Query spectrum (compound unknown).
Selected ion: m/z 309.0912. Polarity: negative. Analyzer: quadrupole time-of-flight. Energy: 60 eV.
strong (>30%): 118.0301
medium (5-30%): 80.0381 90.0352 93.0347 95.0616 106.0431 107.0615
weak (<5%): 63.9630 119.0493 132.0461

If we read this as [M-H]-, the neutral should be 309.0912 + 1.0073 = 310.0985 Da.
10 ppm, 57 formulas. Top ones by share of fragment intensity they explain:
C17H15ClN4 -0.2 ppm, 97%
C14H18N2O4S -0.8 ppm, 100%
C8H19N6O3PS +2.5 ppm, 100%
C15H14N6S -5.1 ppm, 97%
Tie-break: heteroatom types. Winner C14H18N2O4S (-0.8 ppm, RDBE 7); runner-up C8H19N6O3PS needs more element kinds.
Annotated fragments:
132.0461 C8H6NO-, loss of C6H11NO3S
118.0301 C7H4NO-, loss of C7H13NO3S
90.0352 C6H4N-, loss of C8H13NO4S
63.9630 O2S-, loss of C14H17N2O2
Fragment-to-structure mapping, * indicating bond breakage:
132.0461 *Cc1noc2ccccc12
118.0301 *c1noc2ccccc12
Here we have 1-(1,2-benzoxazol-3-yl)-N-(oxepan-4-yl)methanesulfonamide, C14H18N2O4S, whose SMILES is O=S(=O)(Cc1noc2ccccc12)NC1CCCOCC1.
